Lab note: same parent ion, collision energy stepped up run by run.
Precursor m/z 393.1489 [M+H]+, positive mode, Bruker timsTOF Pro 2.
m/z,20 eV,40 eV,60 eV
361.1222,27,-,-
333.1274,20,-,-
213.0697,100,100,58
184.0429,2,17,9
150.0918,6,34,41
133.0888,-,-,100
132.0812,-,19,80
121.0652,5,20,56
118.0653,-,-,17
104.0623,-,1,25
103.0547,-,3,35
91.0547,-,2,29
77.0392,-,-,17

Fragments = 361.1222 C18H21N2O4S+; 333.1274 C17H21N2O3S+; 184.0429 C8H10NO2S+; 150.0918 C9H12NO+; 133.0888 C9H11N+; 132.0812 C9H10N+; 121.0652 C8H9O+; 104.0623 C8H8+
Formula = C19H24N2O5S
Smiles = COc1cccc(C(OC)C(=O)N(C)C(C)c2cccc(S(N)(=O)=O)c2)c1
